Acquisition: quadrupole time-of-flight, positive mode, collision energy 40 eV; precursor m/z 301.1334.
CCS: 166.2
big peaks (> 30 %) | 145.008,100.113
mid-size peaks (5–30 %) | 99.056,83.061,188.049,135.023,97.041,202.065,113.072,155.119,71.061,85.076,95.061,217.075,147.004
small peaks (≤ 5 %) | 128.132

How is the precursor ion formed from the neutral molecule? [M+H]+. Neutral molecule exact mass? 300.1256. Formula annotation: C12H20N4O3S. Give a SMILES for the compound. CC(C)CN1CCN(S(=O)(=O)c2ccnn2C)CC1=O.
